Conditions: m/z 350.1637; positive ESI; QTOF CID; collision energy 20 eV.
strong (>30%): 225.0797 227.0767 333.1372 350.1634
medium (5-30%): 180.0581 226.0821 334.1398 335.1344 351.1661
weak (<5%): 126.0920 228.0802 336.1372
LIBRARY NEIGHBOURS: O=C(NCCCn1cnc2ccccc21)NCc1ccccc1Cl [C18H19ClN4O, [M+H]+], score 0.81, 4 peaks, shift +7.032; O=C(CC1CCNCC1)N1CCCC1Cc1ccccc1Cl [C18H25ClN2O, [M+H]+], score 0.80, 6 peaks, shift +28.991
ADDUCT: [M+H]+
CANDIDATE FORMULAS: C14H25FN3O4P (-0.7 ppm), C18H24ClN3O2 (+2.1 ppm), C10H21FN9O2P (+7.0 ppm); 54 CHNOPSFCl formulas within 10 ppm
FORMULA: C18H24ClN3O2
FRAGMENTS: 333.1372 C18H22ClN2O2+, 225.0797 C11H14ClN2O+, 180.0581 C10H11ClN+, 126.0920 C7H12NO+
GROUPS: amide, lactam, primary amine, benzene ring, aryl chloride
SMILES: NC1CCCC(C(=O)NC2CCCN(c3ccccc3Cl)C2=O)C1
